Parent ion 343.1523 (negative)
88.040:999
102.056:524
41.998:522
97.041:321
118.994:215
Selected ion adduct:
[M-H]-
What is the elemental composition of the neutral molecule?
C16H20N6O3
Which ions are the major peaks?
102.056 C4H8NO2-; 88.040 C3H6NO2-; 41.998 CNO-
Product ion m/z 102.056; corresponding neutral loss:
C12H11N5O
Deduced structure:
COCC(=O)N1CCN(C(=O)Cn2nnnc2-c2ccccc2)CC1
MS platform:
Orbitrap ID-X
Collision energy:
NCE 60%
